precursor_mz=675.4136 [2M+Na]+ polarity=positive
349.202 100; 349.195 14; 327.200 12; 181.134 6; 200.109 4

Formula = C19H26N4O
Name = 2-[ethyl(methyl)amino]-2-phenyl-1-{2-[(1H-pyrazol-1-yl)methyl]pyrrolidin-1-yl}ethan-1-one
Smiles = CCN(C)C(C(=O)N1CCCC1Cn1cccn1)c1ccccc1
Instrument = Bruker timsTOF Pro 2
Collision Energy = 20/40/60 eV combined
Ccs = 256.2
